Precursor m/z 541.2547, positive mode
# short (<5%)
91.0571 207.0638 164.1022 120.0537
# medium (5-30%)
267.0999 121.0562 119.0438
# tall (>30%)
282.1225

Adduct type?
[2M+Na]+
Neutral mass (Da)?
259.1321
Provide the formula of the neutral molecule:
C14H17N3O2
Structure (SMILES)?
COc1ccc(C)cc1CC(=O)Nc1ccn(C)n1
Instrument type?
Bruker timsTOF Pro 2
CE:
60 eV
CCS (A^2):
236.4
